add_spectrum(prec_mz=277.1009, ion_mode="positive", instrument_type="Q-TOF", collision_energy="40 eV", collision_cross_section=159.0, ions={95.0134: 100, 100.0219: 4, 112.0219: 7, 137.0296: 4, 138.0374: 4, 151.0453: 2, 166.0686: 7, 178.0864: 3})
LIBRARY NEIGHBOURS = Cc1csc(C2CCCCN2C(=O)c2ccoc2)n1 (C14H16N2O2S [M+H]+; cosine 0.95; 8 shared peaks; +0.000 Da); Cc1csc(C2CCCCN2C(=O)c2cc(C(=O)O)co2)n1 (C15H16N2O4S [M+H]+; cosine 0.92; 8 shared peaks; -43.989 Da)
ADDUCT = [M+H]+
FORMULA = C14H16N2O2S
FRAGMENTS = 166.0686 C9H12NS+; 138.0374 C7H8NS+; 137.0296 C7H7NS+; 112.0219 C5H6NS+; 100.0219 C4H6NS+; 95.0134 C5H3O2+
GROUPS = amide, piperidine, furan, thiazole
SMILES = Cc1csc(C2CCCCN2C(=O)c2ccco2)n1
